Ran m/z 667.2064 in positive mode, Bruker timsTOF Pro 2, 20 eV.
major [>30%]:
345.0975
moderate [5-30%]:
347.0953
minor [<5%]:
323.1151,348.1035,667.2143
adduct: [2M+Na]+
formula: C16H19ClN2O3
